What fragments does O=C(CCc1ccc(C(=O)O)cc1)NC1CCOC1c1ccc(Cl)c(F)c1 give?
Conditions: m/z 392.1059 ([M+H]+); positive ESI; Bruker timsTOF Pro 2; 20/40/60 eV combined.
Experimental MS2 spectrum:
103.055 (7), 105.070 (17), 131.050 (14), 134.054 (6), 135.046 (5), 143.007 (28), 146.054 (11), 149.061 (29), 163.080 (10), 181.023 (5), 186.049 (13), 198.049 (41), 199.033 (15), 216.059 (100), 374.096 (7), 392.106 (64)
